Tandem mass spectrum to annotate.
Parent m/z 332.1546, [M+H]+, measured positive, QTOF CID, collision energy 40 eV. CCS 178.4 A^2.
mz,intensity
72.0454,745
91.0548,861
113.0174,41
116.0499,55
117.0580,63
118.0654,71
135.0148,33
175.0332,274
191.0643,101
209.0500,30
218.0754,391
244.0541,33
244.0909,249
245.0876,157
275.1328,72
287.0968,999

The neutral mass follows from [M+H]+ as 332.1546 - 1.0073 = 331.1473 Da.
Elemental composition C16H21N5OS (+1.9 ppm, RDBE 9), picked from 42 formulas within 10 ppm.
With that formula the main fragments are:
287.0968 C14H15N4OS+, loss of dimethylamine or ethylamine (C2H7N)
218.0754 C11H12N3S+, loss of C5H10N2O
175.0332 C9H7N2S+, loss of C7H15N3O
91.0548 C7H7+, loss of C9H15N5OS; benzyl/tropylium
72.0454 C3H6NO+, loss of C13H16N4S
Annotated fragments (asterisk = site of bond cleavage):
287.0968 *C(=O)N1CCN(c2nnc(Cc3ccccc3)s2)CC1
175.0332 *c1nnc(Cc2ccccc2)s1
91.0548 *Cc1ccccc1
72.0454 *C(=O)N(C)C
Spectrum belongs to 4-(5-benzyl-1,3,4-thiadiazol-2-yl)-N,N-dimethylpiperazine-1-carboxamide (C16H21N5OS); structure given as N(C)(C)C(=O)N1CCN(c2nnc(Cc3ccccc3)s2)CC1.
